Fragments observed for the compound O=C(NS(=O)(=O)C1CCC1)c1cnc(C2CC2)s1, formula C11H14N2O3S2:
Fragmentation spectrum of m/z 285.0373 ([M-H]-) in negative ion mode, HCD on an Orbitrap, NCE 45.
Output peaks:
mass, Intensity, label
41.9980, 15, CNO-
56.9799, 100, C2HS-
63.9619, 6, O2S-
117.0010, 4, C4H5O2S-
124.0220, 43, C6H6NS-
285.0364, 3, C11H13N2O3S2-
